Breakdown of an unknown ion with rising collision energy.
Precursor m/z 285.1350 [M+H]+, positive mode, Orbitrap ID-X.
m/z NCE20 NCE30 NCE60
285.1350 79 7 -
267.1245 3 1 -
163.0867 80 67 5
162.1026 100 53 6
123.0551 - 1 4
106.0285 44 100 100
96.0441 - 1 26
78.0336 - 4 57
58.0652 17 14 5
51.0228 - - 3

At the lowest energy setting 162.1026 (C9H12N3+) is the base peak; at the highest, 106.0285 (C6H4NO+) is.
Fragments	163.0867 C9H11N2O+; 162.1026 C9H12N3+; 106.0285 C6H4NO+; 78.0336 C5H4N+; 58.0652 C3H8N+
Formula	C15H16N4O2
Smiles	c1ccncc1C(=O)NC(C)CNC(=O)c1cccnc1
Name	Nicaraven
